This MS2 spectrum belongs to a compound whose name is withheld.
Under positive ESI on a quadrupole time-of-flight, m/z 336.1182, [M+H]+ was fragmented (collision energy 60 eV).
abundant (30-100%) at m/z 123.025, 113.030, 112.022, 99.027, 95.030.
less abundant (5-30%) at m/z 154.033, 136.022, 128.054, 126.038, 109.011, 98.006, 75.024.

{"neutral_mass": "335.1104", "precursor_ion": "C16H19FN3O2S+", "fragments": "123.025 C7H4FO+, 112.022 C5H6NS+, 95.030 C6H4F+", "formula": "C16H18FN3O2S", "rdbe": "9", "groups": "amide, benzene ring, thiazole, aryl fluoride", "smiles": "CC(C)c1ncsc1C(=O)NCCNC(=O)c1ccc(F)cc1", "name": "4-fluoro-N-(2-{[4-(propan-2-yl)-1,3-thiazol-5-yl]formamido}ethyl)benzamide"}
